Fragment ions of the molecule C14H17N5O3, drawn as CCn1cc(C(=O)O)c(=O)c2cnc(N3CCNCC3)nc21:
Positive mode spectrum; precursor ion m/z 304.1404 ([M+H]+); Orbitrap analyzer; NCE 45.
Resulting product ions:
70.065 62
148.051 46
162.066 31
176.082 29
189.077 422
191.093 37
213.091 41
215.093 35
217.109 999
233.067 35
243.124 60
304.141 68
